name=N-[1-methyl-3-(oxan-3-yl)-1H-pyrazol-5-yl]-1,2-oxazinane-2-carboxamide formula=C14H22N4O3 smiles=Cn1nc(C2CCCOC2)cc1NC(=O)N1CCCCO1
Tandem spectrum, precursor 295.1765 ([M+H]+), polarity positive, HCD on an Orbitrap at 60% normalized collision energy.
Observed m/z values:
```text
	208.1076,16
	190.0971,22
	162.0656,14
	147.0909,5
	136.0501,100
	67.0538,8
```
